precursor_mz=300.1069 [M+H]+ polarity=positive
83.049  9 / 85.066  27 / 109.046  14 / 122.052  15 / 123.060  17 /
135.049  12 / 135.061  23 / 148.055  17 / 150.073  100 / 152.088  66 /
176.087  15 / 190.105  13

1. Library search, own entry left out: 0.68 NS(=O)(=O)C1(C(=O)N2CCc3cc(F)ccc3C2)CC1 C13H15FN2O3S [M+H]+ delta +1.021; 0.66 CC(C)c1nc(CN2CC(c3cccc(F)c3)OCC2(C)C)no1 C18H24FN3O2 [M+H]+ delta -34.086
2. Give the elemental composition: C14H18FNO3S
3. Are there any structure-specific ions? 109.046 = fluorobenzyl
4. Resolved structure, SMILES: O=S(=O)(C1CCOC1C)N1CCc2c(F)cccc2C1
5. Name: 5-fluoro-2-[(2-methyloxolan-3-yl)sulfonyl]-1,2,3,4-tetrahydroisoquinoline
6. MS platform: Bruker timsTOF Pro 2
7. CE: 40 eV
8. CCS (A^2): 159.8
